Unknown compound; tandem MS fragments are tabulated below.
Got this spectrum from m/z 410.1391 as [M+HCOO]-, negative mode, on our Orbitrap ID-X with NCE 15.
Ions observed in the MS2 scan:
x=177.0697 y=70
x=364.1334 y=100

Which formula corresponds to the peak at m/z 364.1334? C17H22N3O4S-
NEUTRAL_LOSSES: CH2O2 (formic acid from the adduct) to 364.1334
Chemical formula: C17H23N3O4S
Which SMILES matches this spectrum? Cc1oc2ccccc2c1CNC(=O)N1CCC(CS(N)(=O)=O)CC1
